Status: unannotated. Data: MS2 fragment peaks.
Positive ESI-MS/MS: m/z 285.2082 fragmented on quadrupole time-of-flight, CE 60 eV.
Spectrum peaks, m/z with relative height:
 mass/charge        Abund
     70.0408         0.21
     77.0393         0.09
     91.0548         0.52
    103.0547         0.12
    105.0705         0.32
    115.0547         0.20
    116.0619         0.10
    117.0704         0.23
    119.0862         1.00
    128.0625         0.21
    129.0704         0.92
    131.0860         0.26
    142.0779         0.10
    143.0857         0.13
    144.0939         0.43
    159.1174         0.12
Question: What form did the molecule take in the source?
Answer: [M+H]+
Question: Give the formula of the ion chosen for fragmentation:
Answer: C17H25N4+
Question: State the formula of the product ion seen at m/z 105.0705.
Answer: C8H9+
Question: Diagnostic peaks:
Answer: 91.0548 = benzyl/tropylium
Question: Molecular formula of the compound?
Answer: C17H24N4
Question: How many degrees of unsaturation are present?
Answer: 8
Question: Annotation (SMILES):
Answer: CCn1ncnc1CN1CCCC1c1cc(C)ccc1C
Question: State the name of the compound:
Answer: 5-{[2-(2,5-dimethylphenyl)pyrrolidin-1-yl]methyl}-1-ethyl-1H-1,2,4-triazole
